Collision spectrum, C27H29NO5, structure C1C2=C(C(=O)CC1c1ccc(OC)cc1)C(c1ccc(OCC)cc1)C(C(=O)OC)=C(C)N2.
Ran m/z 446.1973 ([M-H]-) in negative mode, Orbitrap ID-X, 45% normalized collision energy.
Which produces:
93.035 = 203 = C6H5O-, 164.072 = 271 = C9H10NO2-, 216.067 = 114 = C12H10NO3-, 254.082 = 175 = C15H12NO3-, 255.090 = 197 = C15H13NO3-, 266.119 = 152 = C17H16NO2-, 309.101 = 165 = C18H15NO4-, 310.109 = 165 = C18H16NO4-, 324.124 = 1000 = C19H18NO4-, 356.129 = 144 = C23H18NO3-, 358.145 = 402 = C23H20NO3-, 446.197 = 276 = C27H28NO5-
